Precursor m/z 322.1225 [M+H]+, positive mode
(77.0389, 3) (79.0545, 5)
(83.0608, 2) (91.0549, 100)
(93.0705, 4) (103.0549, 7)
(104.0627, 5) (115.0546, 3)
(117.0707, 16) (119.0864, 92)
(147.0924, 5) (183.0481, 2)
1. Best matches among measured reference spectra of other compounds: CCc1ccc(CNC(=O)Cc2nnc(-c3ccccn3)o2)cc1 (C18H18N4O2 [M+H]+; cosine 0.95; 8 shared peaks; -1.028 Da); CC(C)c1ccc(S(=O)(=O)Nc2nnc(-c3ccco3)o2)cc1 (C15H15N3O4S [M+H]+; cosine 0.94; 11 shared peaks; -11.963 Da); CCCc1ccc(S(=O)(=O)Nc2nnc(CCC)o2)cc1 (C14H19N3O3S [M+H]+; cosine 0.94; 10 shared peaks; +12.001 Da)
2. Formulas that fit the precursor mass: C15H16F5NO (+0.1 ppm), C15H19N3O3S (+1.6 ppm), C14H21ClFNO4 (+2.8 ppm), C9H20N7O2PS (+4.8 ppm), C9H22Cl2FN5O2 (+5.5 ppm); 51 CHNOPSFCl formulas within 10 ppm
3. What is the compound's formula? C15H19N3O3S
4. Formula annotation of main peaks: 119.0864 C9H11+; 117.0707 C9H9+; 91.0549 C7H7+
5. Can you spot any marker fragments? 91.0549 = benzyl/tropylium; 77.0389 = phenyl
6. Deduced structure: CC(C)c1cccc(S(=O)(=O)NCc2nc(C3CC3)no2)c1
7. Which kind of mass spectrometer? Bruker timsTOF Pro 2
8. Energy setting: 40 eV
9. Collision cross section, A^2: 179.3
